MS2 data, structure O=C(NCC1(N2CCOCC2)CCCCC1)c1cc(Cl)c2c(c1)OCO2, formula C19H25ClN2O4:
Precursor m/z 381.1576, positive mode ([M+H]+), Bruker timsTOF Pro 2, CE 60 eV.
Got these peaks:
mz,intensity
88.076,20
95.086,22
99.000,20
126.995,10
154.990,42
182.985,100
